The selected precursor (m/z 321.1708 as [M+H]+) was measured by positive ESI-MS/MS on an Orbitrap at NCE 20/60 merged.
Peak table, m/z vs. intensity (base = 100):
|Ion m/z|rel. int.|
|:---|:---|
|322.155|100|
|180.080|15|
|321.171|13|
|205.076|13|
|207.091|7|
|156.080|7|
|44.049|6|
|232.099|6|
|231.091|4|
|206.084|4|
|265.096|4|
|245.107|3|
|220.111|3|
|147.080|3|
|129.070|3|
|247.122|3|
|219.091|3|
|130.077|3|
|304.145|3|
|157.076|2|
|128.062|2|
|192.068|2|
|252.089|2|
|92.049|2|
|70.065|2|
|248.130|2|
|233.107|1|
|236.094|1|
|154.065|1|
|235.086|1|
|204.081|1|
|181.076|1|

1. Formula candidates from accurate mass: C19H20N4O (-0.6 ppm), C19H28S2 (+0.9 ppm), C11H22ClFN8 (-1.5 ppm), C14H20F4N4 (+3.5 ppm), C16H26F2O2S (+4.3 ppm); 15 CHNOPSFCl formulas within 5 ppm
2. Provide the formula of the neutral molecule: C19H20N4O
3. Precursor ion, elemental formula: C19H21N4O+
4. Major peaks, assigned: 207.091 C14H11N2+; 205.076 C14H9N2+; 44.049 C2H6N+
5. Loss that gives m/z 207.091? C5H10N2O
6. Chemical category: Phenylpiperidines
7. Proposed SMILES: NC(=O)c1cccc2cn(-c3ccc(C4CCCNC4)cc3)nc12
8. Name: Niraparib
